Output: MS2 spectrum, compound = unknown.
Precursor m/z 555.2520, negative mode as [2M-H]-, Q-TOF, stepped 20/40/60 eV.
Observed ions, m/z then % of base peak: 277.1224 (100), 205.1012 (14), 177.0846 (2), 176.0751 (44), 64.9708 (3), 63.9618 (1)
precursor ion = C22H43N4O8S2-
formula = C11H22N2O4S
name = 2-{[(4-ethylpiperidin-1-yl)sulfonyl](methyl)amino}propanoic acid
smiles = C1CC(CC)CCN1S(=O)(=O)N(C)C(C)C(=O)O
